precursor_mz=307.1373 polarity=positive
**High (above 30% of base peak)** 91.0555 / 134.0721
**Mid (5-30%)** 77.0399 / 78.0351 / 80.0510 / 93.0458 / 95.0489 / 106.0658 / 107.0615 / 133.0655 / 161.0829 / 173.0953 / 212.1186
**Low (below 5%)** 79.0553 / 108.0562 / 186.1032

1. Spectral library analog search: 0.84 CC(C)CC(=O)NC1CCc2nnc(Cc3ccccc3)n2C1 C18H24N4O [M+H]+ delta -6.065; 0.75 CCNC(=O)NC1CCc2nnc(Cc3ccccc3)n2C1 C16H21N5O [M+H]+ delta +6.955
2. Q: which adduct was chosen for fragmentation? [M+H]+
3. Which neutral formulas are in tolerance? C15H16F2N4O (+2.6 ppm), C11H21F3O6 (+3.3 ppm), C10H22F3N2O3P (-6.5 ppm), C10H16F6N4 (+6.9 ppm), C14H26O3S2 (-7.6 ppm); 33 CHNOPSFCl formulas within 10 ppm
4. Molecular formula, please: C15H16F2N4O
5. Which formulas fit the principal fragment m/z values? 212.1186 C13H14N3+; 108.0562 C5H6N3+; 78.0351 C2H5FNO+
6. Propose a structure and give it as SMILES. O=C(NC1CCc2nnc(Cc3ccccc3)n2C1)C(F)F
7. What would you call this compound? N-{3-benzyl-5H,6H,7H,8H-[1,2,4]triazolo[4,3-a]pyridin-6-yl}-2,2-difluoroacetamide
8. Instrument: Bruker timsTOF Pro 2
9. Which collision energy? 60 eV
10. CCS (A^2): 167.9
